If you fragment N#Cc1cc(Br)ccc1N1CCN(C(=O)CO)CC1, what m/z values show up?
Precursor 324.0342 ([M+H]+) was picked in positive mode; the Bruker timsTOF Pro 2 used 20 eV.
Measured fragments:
S (over 30%):
324.034, 266.029
M (5 to 30%):
249.003, 280.993, 102.055, 278.031
W (up to 5%):
128.071, 222.985, 170.085, 234.989
CCS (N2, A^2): 161.9
